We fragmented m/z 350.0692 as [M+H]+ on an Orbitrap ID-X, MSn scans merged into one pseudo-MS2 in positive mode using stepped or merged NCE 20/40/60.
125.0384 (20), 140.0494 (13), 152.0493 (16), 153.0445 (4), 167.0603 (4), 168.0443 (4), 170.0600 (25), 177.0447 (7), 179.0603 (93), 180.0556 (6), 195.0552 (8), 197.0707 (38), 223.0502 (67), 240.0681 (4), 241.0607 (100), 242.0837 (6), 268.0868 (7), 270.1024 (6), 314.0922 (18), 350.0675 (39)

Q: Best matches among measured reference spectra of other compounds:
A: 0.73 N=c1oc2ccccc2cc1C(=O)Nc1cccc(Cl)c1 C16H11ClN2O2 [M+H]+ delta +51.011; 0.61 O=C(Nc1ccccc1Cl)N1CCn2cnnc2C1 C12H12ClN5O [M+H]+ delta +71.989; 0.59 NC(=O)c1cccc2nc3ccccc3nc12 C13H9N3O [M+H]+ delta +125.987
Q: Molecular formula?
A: C19H12ClN3O2
Q: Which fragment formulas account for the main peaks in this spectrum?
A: 314.0922 C19H12N3O2+; 270.1024 C18H12N3+; 268.0868 C18H10N3+; 223.0502 C13H7N2O2+; 197.0707 C12H9N2O+; 195.0552 C12H7N2O+; 179.0603 C12H7N2+; 177.0447 C12H5N2+
Q: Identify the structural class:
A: Naphthyridines
Q: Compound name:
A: Silmitasertib
Q: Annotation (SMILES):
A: c1ccc(Cl)cc1Nc1nc2cc(C(=O)O)ccc2c2cnccc12
